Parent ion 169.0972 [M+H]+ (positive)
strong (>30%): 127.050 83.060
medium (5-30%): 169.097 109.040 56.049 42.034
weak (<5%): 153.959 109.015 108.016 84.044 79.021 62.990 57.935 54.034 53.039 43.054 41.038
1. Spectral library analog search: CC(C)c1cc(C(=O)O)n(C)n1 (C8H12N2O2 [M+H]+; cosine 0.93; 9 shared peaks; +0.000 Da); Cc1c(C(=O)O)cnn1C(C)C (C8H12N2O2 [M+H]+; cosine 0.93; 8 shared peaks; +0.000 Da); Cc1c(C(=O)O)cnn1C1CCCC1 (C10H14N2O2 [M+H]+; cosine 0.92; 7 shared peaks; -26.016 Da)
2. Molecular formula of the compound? C8H12N2O2
3. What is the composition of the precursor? C8H13N2O2+
4. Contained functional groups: carboxylic acid, pyrazole
5. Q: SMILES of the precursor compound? Cc1nn(C(C)C)cc1C(=O)O
6. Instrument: Orbitrap ID-X, MSn scans merged into one pseudo-MS2
7. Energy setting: NCE 20/30/40/60 merged
